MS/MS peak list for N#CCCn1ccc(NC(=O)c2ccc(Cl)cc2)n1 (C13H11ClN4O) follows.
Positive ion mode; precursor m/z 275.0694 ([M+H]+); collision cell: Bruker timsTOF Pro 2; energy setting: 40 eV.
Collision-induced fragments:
{74.017, 0.021};{75.023, 0.035} "C6H3+";{80.037, 0.057} "C4H4N2+";{110.033, 0.039} "C4H4N3O+";{110.037, 0.059};{110.999, 0.703} "C6H4Cl+";{120.055, 0.052} "C6H6N3+";{138.996, 1.000} "C7H4ClO+";{204.032, 0.188} "C10H7ClN3+";{204.040, 0.031};{257.062, 0.030}
Ion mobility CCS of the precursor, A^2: 164.3
